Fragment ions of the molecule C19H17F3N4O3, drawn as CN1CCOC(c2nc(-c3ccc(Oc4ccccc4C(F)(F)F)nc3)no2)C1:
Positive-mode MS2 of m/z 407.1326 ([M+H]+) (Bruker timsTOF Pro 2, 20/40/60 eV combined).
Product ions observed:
+++ 30-100%: m/z 100.077 [C5H10NO+] 407.134 [C19H18F3N4O3+]
++ 5-30%: m/z 245.053 260.064 280.070 [C13H9F3N3O+] 387.128 [C19H17F2N4O3+]
+ 0-5%: m/z 70.066 [C4H8N+] 72.082 [C4H10N+]
CCS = 208.9
